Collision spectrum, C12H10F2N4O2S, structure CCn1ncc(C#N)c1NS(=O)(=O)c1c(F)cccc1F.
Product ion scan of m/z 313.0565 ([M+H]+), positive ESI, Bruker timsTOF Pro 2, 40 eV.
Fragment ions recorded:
```text
107.0360,0.32;
108.0436,1.00;
113.0205,0.11;
129.0143,0.15;
160.9870,0.10;
176.9811,0.07;
192.0375,0.04;
219.0477,0.15
```
